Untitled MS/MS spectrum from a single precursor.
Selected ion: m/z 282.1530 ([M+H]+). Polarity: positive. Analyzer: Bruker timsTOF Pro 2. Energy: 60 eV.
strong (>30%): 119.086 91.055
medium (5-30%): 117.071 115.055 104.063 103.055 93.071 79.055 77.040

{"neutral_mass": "281.1449", "precursor_ion": "C15H24NO2S+", "fragments": "119.086 C9H11+; 117.071 C9H9+; 104.063 C8H8+; 103.055 C8H7+; 91.055 C7H7+", "diagnostic_ions": "91.055 = benzyl/tropylium, 77.040 = phenyl", "formula": "C15H23NO2S", "rdbe": "5", "groups": "tertiary amine; benzene ring; piperidine", "smiles": "Cc1ccc(CN2CCCC(S(C)(=O)=O)C2)cc1C"}
